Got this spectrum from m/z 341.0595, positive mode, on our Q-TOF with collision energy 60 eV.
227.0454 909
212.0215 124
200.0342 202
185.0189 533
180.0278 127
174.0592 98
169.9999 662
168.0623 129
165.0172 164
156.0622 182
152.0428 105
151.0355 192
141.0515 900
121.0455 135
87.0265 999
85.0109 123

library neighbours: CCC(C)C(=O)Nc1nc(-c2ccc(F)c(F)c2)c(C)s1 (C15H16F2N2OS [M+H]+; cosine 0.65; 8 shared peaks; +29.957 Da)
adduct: [M+H]+
formula: C15H14F2N2OS2
groups: amide; thioether; benzene ring; thiazole; aryl fluoride
smiles: Cc1cc(-c2csc(NC(=O)C3CCSC3)n2)c(F)cc1F
